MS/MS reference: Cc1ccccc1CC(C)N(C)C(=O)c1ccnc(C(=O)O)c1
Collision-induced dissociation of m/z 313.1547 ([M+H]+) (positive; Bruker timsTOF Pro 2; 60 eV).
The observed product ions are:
77.027 8 C5H3N+
105.070 88 C8H9+
140.062 12
153.070 7
166.065 14
167.073 100
180.081 13
181.088 24
